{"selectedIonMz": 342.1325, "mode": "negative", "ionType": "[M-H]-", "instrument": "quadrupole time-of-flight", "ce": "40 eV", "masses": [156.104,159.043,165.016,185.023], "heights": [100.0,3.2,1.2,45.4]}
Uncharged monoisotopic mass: 343.1395. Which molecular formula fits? C17H20F3NO3. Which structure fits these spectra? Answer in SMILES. O=C(O)CC1CCCN(C(=O)Cc2ccc(C(F)(F)F)cc2)CC1.
